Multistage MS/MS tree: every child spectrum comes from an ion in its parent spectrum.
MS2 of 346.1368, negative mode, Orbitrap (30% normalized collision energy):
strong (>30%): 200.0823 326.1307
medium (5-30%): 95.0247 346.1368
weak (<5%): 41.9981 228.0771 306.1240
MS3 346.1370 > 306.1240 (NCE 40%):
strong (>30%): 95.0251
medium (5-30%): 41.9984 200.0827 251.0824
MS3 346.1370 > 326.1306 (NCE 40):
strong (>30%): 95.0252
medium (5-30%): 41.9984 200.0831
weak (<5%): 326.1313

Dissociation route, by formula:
C18H18F2N3O2- -(F2H2)-> C18H16N3O2-
C18H18F2N3O2- -(FH)-> C18H17FN3O2-
adduct	[M-H]-
formula	C18H19F2N3O2
smiles	O=C(Nc1cccc(Cn2cccnc2=O)c1)C1CCCC(F)(F)C1
